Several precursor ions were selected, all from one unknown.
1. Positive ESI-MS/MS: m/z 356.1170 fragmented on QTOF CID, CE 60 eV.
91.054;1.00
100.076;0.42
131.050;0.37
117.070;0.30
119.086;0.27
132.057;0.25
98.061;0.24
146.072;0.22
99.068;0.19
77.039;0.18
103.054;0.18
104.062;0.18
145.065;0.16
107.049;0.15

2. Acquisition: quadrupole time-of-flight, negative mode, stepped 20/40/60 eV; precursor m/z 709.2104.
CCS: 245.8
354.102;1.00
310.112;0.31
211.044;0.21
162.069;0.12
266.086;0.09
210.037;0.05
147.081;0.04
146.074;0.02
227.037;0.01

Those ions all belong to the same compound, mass 355.1097 from 356.1170 as [M+H]+, 355.1088 from 709.2104 as [2M-H]-.
Q: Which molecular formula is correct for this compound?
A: C16H21NO6S
Q: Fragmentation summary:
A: from the [M+H]+ precursor, 131.050 C9H7O+, 119.086 C9H11+, 117.070 C9H9+, 100.076 C5H10NO+, 91.054 C7H7+
Q: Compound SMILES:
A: CC1OCCN(S(=O)(=O)c2cccc3c2OC(C)(C)C3)C1C(=O)O
